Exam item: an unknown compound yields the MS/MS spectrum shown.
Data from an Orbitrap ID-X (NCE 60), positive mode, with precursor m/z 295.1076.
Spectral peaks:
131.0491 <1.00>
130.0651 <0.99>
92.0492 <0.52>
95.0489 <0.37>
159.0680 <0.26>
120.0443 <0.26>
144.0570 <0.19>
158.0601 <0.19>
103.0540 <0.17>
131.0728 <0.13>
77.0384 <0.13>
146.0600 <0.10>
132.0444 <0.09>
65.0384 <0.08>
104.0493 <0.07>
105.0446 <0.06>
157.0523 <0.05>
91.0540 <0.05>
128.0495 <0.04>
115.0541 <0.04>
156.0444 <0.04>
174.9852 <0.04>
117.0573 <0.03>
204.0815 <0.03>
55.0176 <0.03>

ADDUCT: [M+H]+
NEUTRAL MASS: 294.1004
PRECURSOR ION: C17H15N2O3+
FRAGMENTS: 131.0491 C9H7O+; 130.0651 C9H8N+; 92.0492 C6H6N+
DIAGNOSTIC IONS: 77.0384 = phenyl
FORMULA: C17H14N2O3
RDBE: 12
CLASS: Benzopyrans / 1-benzopyrans
GROUPS: amide, benzene ring
NAME: PHCCC
SMILES: O=C(Nc1ccccc1)C12CC1C(=NO)c1ccccc1O2
